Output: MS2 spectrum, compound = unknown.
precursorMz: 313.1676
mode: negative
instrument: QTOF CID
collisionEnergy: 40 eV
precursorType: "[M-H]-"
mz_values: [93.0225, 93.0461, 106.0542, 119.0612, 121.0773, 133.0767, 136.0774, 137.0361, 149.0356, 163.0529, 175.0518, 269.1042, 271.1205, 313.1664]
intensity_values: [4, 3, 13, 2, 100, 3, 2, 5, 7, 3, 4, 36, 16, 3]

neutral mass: 314.1743
precursor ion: C17H21N4O2-
formula: C17H22N4O2
groups: amide, pyridine, piperidine, imidazole
name: 3-[4-(1H-imidazol-2-yl)piperidine-1-carbonyl]-5-(propan-2-yloxy)pyridine
smiles: CC(C)Oc1cncc(C(=O)N2CCC(c3ncc[nH]3)CC2)c1
